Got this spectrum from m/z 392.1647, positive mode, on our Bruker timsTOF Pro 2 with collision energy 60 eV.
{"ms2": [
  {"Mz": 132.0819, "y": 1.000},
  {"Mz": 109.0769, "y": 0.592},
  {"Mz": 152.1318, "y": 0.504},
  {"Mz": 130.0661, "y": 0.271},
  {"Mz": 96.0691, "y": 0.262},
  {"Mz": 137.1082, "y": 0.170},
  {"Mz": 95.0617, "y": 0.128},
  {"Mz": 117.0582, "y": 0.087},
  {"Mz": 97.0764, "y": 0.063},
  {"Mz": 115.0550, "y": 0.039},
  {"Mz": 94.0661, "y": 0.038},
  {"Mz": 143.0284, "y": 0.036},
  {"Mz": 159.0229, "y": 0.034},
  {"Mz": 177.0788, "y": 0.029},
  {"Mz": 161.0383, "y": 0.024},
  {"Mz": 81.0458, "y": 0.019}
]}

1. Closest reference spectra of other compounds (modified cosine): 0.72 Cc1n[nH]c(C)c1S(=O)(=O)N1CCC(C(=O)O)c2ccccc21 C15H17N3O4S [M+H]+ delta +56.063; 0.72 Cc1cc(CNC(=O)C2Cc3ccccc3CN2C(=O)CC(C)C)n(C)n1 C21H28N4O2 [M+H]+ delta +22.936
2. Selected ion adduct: [M+H]+
3. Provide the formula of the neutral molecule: C19H25N3O4S
4. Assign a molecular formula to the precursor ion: C19H26N3O4S+
5. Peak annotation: 152.1318 C9H16N2+; 137.1082 C8H13N2+; 132.0819 C9H10N+; 130.0661 C9H8N+; 117.0582 C8H7N+; 109.0769 C6H9N2+; 96.0691 C5H8N2+; 95.0617 C5H7N2+
6. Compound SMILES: Cc1nn(CC(C)C)c(C)c1S(=O)(=O)N1CCC(C(=O)O)c2ccccc21
